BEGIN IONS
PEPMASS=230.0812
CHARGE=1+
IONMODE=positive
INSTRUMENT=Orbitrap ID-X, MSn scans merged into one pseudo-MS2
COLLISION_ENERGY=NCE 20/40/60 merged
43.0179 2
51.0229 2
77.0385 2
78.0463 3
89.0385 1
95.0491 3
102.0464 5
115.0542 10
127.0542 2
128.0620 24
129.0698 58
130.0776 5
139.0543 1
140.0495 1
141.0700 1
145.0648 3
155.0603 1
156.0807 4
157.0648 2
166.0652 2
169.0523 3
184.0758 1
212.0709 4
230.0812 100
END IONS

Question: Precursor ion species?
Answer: [M+H]+
Question: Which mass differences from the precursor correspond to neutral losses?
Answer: H2O (water) to 212.0709
Question: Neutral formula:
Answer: C13H11NO3
Question: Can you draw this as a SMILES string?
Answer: Cc1[nH]c(=O)c(C(=O)O)cc1-c1ccccc1
